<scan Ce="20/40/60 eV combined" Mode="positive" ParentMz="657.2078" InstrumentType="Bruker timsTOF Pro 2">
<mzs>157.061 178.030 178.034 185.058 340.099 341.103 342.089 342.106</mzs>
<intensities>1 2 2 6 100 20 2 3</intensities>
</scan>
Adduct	[2M+Na]+
Formula	C17H19NO3S
Fragments	340.099 C17H19NNaO3S+, 185.058 C10H10NaO2+
Smiles	Cc1ccc(C(NC(=O)CCc2cccs2)C(=O)O)cc1C
Name	2-(3,4-dimethylphenyl)-2-[3-(thiophen-2-yl)propanamido]acetic acid
